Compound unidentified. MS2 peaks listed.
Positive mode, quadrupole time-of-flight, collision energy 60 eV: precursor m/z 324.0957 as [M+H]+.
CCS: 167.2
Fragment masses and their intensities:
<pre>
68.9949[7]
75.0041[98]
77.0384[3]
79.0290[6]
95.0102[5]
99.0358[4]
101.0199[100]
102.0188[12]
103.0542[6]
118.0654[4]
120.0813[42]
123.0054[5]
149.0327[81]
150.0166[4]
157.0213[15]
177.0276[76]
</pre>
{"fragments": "177.0276 C6H4F3N2O+, 157.0213 C6H3F2N2O+, 149.0327 C5H4F3N2+, 120.0813 C8H10N+, 68.9949 CF3+", "formula": "C15H12F3N3O2", "smiles": "O=C(Cn1nc(C(F)(F)F)ccc1=O)N1CCc2ccccc21"}
